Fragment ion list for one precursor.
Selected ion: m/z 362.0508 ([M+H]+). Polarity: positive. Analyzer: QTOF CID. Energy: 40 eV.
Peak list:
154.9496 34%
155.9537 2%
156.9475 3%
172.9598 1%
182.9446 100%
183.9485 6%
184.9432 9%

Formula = C16H16BrN3O2
Smiles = O=C(c1cccc(Br)c1)N1CCC(c2nc(C3CC3)no2)C1
